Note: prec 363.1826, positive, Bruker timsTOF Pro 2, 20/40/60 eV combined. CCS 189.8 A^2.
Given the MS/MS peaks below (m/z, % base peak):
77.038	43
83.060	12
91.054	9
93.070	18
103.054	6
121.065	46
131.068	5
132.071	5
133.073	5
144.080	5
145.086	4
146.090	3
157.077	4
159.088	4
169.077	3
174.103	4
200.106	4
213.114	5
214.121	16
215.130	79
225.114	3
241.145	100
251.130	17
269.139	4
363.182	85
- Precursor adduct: [M+H]+
- Fragmentation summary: 251.130 C15H15N4+, 241.145 C14H17N4+, 215.130 C12H15N4+, 214.121 C14H16NO+, 121.065 C8H9O+, 93.070 C7H9+, 91.054 C7H7+, 77.038 C6H5+
- Which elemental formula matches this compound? C21H22N4O2
- Structural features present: amide; benzene ring
- Tentative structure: Cc1ccc(NC(=O)C(C)Oc2ccccc2)c(-c2nc(C3CC3)n[nH]2)c1
- Substance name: N-[2-(3-cyclopropyl-1H-1,2,4-triazol-5-yl)-4-methylphenyl]-2-phenoxypropanamide
